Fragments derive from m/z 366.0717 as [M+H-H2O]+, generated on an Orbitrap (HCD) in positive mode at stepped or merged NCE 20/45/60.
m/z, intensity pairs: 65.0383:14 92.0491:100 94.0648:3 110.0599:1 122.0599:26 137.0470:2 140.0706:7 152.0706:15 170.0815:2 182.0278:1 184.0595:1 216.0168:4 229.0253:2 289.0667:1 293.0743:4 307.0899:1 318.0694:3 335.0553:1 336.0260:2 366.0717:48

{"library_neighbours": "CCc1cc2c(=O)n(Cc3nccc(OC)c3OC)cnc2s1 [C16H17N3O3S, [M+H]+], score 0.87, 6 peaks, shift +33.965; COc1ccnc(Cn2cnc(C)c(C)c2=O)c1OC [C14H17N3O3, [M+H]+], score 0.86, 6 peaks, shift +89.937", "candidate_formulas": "C16H15F2N3O4S (-0.4 ppm), C21H18ClNO2S (+0.8 ppm), C14H17F3NO6P (+1.1 ppm), C19H17N3O2S2 (-3.2 ppm), C13H16F3N3O5S (-3.4 ppm); 85 CHNOPSFCl formulas within 5 ppm", "formula": "C16H15F2N3O4S", "fragments": "216.0168 C8H6F2N2OS+; 152.0706 C8H10NO2+; 140.0706 C7H10NO2+; 122.0599 C7H8NO+; 92.0491 C6H6N+", "name": "pantoprazole", "smiles": "COc1c(OC)ccnc1C[S+]([O-])c1nc2ccc(OC(F)F)cc2[nH]1"}
